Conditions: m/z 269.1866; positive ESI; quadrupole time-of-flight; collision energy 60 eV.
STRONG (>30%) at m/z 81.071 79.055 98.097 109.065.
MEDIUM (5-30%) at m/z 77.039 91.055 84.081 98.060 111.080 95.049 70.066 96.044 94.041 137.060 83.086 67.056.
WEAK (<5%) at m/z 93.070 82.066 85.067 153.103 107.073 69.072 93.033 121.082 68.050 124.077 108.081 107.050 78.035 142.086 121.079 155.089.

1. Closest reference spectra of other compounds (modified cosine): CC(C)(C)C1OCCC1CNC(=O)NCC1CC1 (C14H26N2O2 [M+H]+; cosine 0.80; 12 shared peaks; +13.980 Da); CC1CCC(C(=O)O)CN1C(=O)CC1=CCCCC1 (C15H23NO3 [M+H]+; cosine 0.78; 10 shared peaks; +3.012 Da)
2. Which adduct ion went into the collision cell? [M+H]+
3. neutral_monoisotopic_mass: 268.1787
4. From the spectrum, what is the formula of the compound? C14H24N2O3
5. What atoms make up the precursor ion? C14H25N2O3+
6. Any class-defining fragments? 84.081 = tetrahydropyridinium (piperidine type), 70.066 = pyrrolinium (proline/pyrrolidine immonium)
7. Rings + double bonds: 4
8. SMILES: CC1CCN(C(=O)CCC2(C)CCC(=O)N2)CC1O
